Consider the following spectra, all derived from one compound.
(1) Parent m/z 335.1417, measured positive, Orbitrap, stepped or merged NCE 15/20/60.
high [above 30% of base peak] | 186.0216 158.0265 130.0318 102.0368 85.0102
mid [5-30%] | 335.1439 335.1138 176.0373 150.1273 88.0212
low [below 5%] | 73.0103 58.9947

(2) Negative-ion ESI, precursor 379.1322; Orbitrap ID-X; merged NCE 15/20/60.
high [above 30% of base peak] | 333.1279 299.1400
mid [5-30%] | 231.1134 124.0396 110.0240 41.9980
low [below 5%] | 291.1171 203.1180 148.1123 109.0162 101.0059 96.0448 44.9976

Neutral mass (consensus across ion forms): 334.1344 from 335.1417 as [M+H]+, 334.1340 from 379.1322 as [M+HCOO]-
Q: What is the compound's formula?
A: C17H22N2O3S
Q: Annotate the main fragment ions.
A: from the [M+H]+ precursor, 186.0216 C7H8NO3S+; 158.0265 C6H8NO2S+; 130.0318 C5H8NOS+; 102.0368 C4H8NS+; 85.0102 C4H5S+
Q: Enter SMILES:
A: CCCCc1ccc(NC(=O)CN2C(=O)CSC(C)C2=O)cc1
